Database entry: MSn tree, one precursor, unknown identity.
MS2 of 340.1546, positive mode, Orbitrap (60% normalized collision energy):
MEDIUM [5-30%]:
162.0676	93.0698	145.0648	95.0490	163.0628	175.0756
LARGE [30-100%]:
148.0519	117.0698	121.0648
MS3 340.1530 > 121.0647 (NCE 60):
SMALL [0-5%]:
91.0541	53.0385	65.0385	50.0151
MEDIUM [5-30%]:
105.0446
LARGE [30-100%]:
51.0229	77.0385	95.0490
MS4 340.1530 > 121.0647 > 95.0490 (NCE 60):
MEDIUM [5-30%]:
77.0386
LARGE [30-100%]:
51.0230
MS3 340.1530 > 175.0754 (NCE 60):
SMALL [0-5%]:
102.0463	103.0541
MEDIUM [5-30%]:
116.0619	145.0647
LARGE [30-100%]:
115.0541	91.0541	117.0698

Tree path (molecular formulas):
C20H22NO4+ -(C12H13NO3)-> C8H9O+ -(C2H2)-> C6H7O+
C20H22NO4+ -(C9H11NO2)-> C11H11O2+
1. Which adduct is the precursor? [M+H]+
2. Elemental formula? C20H21NO4
3. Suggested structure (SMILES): CC(Oc1ccccc1)C(=O)N1CCC(c2ccc3c(c2)OCO3)C1
